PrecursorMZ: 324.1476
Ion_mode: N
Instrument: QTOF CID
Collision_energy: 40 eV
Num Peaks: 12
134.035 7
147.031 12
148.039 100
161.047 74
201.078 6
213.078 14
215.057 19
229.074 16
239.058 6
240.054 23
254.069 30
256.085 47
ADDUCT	[M-H]-
FORMULA	C17H19N5O2
SMILES	n1ccc(CNc2ncnc3onc(C)c23)cc1OC1CCCC1
